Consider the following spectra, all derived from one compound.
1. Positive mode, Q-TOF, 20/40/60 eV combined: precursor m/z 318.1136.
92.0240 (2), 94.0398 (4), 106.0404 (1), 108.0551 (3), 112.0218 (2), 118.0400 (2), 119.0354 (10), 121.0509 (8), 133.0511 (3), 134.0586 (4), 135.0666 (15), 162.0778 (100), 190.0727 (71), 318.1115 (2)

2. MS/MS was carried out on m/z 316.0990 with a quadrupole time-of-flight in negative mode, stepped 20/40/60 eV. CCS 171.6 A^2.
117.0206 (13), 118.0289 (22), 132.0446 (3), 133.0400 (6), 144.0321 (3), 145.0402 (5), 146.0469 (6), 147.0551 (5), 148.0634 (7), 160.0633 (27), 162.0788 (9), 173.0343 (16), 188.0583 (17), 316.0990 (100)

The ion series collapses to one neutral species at 317.1063 from 318.1136 as [M+H]+; 317.1063 from 316.0990 as [M-H]-.
1. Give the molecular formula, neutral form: C13H15N7OS
2. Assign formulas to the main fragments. from the [M-H]- precursor, 188.0583 C8H6N5O-, 173.0343 C7H3N5O-, 162.0788 C7H8N5-, 160.0633 C7H6N5-, 117.0206 C5HN4-
3. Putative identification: 2-[methyl(7H-purin-6-yl)amino]-N-[(2-methyl-1,3-thiazol-4-yl)methyl]acetamide
4. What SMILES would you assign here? Cc1nc(CNC(=O)CN(C)c2ncnc3nc[nH]c23)cs1
